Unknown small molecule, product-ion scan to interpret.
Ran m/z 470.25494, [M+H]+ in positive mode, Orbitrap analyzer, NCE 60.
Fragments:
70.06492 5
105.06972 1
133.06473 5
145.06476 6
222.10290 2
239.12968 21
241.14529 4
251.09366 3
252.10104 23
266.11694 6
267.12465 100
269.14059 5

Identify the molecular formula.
C28H31N5O2
Which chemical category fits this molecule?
Pyrrolopyrimidines
In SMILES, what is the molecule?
CC1(C)C(=O)N(C2CCc3c(O)cccc32)c2nc(Nc3cccc(CN4CCCC4)c3)ncc21
